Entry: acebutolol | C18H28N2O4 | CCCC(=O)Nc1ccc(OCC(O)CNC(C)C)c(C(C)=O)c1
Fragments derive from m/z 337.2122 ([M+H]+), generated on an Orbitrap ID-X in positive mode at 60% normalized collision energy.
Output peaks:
strong (>30%): 56.049 [C3H6N+] 72.080 [C4H10N+] 74.060 [C3H8NO+] 116.107 [C6H14NO+]
medium (5-30%): 58.065 [C3H8N+] 98.096 [C6H12N+] 110.060 120.081 [C8H10N+] 148.076 [C9H10NO+] 180.102 [C10H14NO2+]
weak (<5%): 41.039 [C3H5+] 43.054 [C3H7+] 44.049 [C2H6N+] 160.075 [C10H10NO+] 218.118 [C13H16NO2+]
